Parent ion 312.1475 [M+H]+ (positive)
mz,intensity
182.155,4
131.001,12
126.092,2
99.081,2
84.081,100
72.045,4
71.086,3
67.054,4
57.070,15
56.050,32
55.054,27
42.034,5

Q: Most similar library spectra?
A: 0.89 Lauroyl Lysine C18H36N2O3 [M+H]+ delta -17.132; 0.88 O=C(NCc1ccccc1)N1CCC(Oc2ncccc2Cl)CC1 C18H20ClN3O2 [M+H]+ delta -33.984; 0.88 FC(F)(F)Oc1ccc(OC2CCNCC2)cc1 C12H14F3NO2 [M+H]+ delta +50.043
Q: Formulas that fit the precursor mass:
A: C15H22ClN3O2 (+0.5 ppm), C14H22N3O3P (+1.1 ppm), C13H27ClNO3P (-4.8 ppm); 13 CHNOPSFCl formulas within 5 ppm
Q: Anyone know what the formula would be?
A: C15H22ClN3O2
Q: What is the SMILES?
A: CC(C)(C)CC(=O)N1CCC(Oc2ncc(Cl)cn2)CC1
Q: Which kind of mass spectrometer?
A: Orbitrap ID-X
Q: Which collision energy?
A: NCE 60
